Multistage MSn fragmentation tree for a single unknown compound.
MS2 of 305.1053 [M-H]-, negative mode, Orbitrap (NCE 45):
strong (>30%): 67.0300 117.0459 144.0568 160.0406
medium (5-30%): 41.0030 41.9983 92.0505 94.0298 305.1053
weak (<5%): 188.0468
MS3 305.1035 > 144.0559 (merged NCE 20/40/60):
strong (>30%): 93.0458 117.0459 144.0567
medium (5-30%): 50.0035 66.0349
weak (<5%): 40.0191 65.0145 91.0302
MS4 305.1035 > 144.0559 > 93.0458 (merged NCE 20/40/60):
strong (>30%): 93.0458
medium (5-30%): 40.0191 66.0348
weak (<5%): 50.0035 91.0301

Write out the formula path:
C17H13N4O2- -(C9H7NO2)-> C8H6N3- -(C3HN)-> C5H5N2-
Chemical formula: C17H14N4O2. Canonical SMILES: CC(=O)c1cccc(NC(=O)c2ccc(-n3cccn3)nc2)c1.
